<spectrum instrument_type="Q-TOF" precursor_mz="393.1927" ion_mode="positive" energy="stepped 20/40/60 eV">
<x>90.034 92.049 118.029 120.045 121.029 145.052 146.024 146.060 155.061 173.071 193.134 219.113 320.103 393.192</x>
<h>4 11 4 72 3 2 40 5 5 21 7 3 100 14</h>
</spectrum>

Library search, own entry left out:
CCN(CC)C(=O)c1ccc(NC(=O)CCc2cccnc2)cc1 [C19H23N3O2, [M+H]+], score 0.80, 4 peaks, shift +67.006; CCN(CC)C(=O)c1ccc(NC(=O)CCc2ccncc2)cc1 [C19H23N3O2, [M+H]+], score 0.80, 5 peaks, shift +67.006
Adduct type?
[M+H]+
Candidate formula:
C22H24N4O3
For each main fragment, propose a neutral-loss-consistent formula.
320.103 C18H14N3O3+, 193.134 C11H17N2O+, 173.071 C10H9N2O+, 155.061 C10H7N2+, 146.060 C9H8NO+, 146.024 C8H4NO2+, 120.045 C7H6NO+, 92.049 C6H6N+
Identify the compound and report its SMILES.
c1ccc2c(CC(=O)Nc3ccc(C(=O)N(CC)CC)cc3)nn(C)c(=O)c2c1
